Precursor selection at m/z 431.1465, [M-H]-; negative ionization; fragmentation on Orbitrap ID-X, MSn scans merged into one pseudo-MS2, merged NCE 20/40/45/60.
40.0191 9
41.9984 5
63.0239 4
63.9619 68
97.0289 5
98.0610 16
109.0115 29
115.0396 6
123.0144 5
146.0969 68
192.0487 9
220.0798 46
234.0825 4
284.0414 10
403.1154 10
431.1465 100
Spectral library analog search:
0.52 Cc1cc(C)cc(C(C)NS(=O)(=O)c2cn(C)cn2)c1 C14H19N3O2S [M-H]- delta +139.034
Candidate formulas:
C18H24F3N4O3P (-0.1 ppm), C22H28N2O3S2 (-0.8 ppm), C15H34ClN4O2PS2 (-2.7 ppm), C17H28F3O7P (+3.0 ppm); 103 CHNOPSFCl formulas within 5 ppm
Formula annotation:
C22H28N2O3S2
Report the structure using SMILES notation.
CCc1ccc(C(C)NS(=O)(=O)c2cc3c(s2)CCN(C(=O)C2CCC2)C3)cc1
What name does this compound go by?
5-CYCLOBUTANECARBONYL-N-[1-(4-ETHYLPHENYL)ETHYL]-4H,5H,6H,7H-THIENO[3,2-C]PYRIDINE-2-SULFONAMIDE
